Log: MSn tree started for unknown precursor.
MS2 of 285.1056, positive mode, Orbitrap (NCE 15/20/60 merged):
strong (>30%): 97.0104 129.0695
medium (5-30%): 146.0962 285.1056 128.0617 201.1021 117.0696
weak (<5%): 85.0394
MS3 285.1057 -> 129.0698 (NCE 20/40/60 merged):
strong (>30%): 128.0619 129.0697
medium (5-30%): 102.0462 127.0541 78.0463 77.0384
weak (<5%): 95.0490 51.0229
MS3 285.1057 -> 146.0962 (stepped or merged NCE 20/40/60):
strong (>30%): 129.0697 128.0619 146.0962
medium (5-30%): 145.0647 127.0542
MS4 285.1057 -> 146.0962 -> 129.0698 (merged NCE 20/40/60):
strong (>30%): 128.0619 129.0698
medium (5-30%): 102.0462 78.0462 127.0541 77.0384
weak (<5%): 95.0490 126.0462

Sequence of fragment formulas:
C16H17N2OS+ -(C6H8N2OS)-> C10H9+
C16H17N2OS+ -(C6H5NOS)-> C10H12N+ -(H3N)-> C10H9+
adduct	[M+H-H2O]+
formula	C16H18N2O2S
smiles	O=C(NCc1cccs1)NCC1(O)CCc2ccccc21
